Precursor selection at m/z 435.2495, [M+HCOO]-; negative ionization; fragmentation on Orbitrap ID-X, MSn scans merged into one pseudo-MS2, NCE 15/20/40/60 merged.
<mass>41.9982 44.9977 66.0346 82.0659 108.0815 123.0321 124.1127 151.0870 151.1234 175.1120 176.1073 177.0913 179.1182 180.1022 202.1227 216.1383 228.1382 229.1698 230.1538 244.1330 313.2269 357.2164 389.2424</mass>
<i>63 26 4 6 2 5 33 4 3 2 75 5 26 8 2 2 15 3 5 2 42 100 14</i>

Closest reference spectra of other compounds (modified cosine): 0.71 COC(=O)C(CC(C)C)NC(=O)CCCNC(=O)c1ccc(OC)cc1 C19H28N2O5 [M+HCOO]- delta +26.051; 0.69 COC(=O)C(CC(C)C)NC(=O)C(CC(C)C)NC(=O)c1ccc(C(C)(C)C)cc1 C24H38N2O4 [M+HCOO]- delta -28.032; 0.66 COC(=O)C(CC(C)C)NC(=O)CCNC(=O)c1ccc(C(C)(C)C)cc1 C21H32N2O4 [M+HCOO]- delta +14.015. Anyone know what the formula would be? C22H34N2O4. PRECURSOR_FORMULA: C23H35N2O6-. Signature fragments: 41.9982 = cyanate. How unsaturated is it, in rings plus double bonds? 7. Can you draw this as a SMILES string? COC(=O)C(CC(C)C)NC(=O)CCCNC(=O)c1ccc(C(C)(C)C)cc1.
